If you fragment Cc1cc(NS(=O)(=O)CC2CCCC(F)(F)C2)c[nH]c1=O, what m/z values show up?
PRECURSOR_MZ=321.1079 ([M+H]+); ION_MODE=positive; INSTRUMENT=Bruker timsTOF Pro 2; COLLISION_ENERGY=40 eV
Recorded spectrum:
over 30%: 97.053 124.064 [C6H8N2O+]
5 to 30%: 96.045 [C5H6NO+] 107.061 [C6H7N2+] 123.056 [C6H7N2O+]
up to 5%: 93.070 [C7H9+] 113.077 [C7H10F+] 301.103 [C13H18FN2O3S+] 321.107 [C13H19F2N2O3S+]
